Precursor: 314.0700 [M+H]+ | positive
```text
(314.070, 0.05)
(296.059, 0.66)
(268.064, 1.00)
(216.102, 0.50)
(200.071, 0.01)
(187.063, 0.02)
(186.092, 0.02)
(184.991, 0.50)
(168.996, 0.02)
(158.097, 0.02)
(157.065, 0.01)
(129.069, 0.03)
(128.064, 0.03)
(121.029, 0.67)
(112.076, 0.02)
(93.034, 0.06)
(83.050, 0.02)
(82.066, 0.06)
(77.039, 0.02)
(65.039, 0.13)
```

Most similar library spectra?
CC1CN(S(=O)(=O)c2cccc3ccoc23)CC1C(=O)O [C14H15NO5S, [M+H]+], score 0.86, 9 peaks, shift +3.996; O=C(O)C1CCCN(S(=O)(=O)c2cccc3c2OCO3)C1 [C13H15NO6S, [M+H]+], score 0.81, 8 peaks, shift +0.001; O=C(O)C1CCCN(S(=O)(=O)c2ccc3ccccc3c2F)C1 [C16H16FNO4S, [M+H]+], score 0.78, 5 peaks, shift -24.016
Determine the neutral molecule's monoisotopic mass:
313.0620
Composition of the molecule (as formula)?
C13H15NO6S
Formula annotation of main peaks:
296.059 C13H14NO5S+; 268.064 C12H14NO4S+; 184.991 C7H5O4S+; 121.029 C7H5O2+; 93.034 C6H5O+; 82.066 C5H8N+; 65.039 C5H5+
Diagnostic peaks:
77.039 = phenyl
Can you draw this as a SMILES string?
C1(C)CN(S(=O)(=O)c2cccc3c2OCO3)CC1C(=O)O
Which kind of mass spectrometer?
Bruker timsTOF Pro 2
Which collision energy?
20/40/60 eV combined
Collision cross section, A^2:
161.3
